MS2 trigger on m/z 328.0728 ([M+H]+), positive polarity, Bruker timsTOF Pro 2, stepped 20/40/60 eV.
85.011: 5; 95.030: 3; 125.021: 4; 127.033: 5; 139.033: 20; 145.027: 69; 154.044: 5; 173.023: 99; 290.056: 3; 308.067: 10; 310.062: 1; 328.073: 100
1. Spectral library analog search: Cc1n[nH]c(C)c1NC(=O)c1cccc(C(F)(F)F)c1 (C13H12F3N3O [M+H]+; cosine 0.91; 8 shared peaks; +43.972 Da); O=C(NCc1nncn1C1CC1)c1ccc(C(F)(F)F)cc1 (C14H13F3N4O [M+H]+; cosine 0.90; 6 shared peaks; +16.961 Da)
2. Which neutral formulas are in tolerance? C14H12F3N3OS (+0.6 ppm), C10H16Cl2FN5O2 (-3.0 ppm), C14H15FNO5P (-5.1 ppm), C10H19Cl2N5OS (-9.8 ppm); 79 CHNOPSFCl formulas within 10 ppm
3. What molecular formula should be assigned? C14H12F3N3OS
4. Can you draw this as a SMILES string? O=C(NCc1nnc(C2CC2)s1)c1ccc(C(F)F)c(F)c1
